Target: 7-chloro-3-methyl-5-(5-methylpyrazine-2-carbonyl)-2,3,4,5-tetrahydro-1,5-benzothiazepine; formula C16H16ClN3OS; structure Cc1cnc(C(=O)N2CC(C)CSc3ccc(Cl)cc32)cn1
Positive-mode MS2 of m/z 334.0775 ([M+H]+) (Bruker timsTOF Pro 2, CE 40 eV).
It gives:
dominant, >30%: 93.0452 | intermediate, 5-30%: 121.0401 / 66.0347 | minor, <5%: 111.0561
